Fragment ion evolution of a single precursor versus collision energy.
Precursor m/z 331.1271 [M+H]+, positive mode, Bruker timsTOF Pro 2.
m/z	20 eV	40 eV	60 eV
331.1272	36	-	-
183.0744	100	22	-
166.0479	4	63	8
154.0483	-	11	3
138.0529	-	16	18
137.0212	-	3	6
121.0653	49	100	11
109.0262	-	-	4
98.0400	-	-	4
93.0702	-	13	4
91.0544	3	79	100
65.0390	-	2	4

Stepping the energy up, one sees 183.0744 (C6H10F3N2O+) lose its lead to 91.0544 (C7H7+).
1. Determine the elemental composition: C15H17F3N2O3
2. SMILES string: COc1ccccc1CC(=O)N1CC(C(N)=O)C(C(F)(F)F)C1
